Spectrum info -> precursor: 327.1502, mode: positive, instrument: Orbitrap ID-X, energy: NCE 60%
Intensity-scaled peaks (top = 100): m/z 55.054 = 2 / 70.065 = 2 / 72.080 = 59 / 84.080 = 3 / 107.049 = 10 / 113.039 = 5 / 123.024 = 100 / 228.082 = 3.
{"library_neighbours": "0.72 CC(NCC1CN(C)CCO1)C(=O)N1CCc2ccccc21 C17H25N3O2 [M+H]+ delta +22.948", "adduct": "[M+H]+", "candidate_formulas": "C19H19FN2O2 (-0.4 ppm), C12H19FN8S (-2.5 ppm), C21H23ClO (-2.5 ppm), C10H22N4O8 (-2.6 ppm), C22H18N2O (+3.1 ppm); 22 CHNOPSFCl formulas within 5 ppm", "formula": "C19H19FN2O2", "fragments": "228.082 C14H11FNO+, 123.024 C7H4FO+, 107.049 C7H7O+, 72.080 C4H10N+", "diagnostic_ions": "70.065 = pyrrolinium (proline/pyrrolidine immonium)", "groups": "amide, benzene ring, pyrrolidine, aryl fluoride", "smiles": "O=C(Nc1ccc(CC(=O)N2CCCC2)cc1)c1cccc(F)c1"}
